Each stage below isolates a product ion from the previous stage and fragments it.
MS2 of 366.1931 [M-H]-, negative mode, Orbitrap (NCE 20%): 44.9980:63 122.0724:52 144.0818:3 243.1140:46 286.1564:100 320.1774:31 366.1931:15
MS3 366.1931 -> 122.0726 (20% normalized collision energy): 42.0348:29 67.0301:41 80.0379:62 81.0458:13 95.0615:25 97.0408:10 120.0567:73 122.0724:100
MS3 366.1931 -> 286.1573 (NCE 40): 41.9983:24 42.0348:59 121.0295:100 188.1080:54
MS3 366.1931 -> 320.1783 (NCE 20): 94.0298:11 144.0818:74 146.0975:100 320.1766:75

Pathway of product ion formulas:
C20H24N5O2- -(C14H16N2O2)-> C6H8N3-
C20H24N5O2- -(C4H4N2)-> C16H20N3O2-
C20H24N5O2- -(H2N2O)-> C20H22N3O-
- Top-ranked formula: C20H25N5O2
- Tentative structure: C1CCCCN1C(=O)c1ccc(CNC(=O)N2CCn3cncc3C2)cc1
